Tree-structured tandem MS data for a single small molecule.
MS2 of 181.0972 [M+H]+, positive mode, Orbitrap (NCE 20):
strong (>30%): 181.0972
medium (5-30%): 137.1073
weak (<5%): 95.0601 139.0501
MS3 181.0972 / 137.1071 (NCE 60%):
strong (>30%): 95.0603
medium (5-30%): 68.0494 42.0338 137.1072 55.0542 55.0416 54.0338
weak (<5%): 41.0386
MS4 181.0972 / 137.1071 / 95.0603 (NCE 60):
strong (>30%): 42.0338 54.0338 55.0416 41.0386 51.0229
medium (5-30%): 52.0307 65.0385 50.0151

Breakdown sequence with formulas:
C9H13N2O2+, minus CO2 gives C8H13N2+, minus C3H6 gives C5H7N2+
What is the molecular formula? C9H12N2O2
Canonical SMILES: Cn1nc2c(c1C(=O)O)CCCC2
Compound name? 2-Methyl-4,5,6,7-tetrahydro-2H-indazole-3-carboxylic acid
